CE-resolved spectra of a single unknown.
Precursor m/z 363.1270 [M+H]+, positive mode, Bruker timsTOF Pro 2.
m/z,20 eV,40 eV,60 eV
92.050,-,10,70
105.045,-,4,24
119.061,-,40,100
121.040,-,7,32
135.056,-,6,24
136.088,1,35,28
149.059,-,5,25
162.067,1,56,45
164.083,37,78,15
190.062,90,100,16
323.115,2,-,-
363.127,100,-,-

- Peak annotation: 105.045 C6H5N2+, 92.050 C6H6N+
- Suggest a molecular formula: C17H16F2N4O3
- Canonical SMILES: C(=O)(NCc1cccc(OC(F)F)c1)Nc1cc(-c2ccco2)nn1C
- So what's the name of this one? 1-{[3-(difluoromethoxy)phenyl]methyl}-3-[3-(furan-2-yl)-1-methyl-1H-pyrazol-5-yl]urea
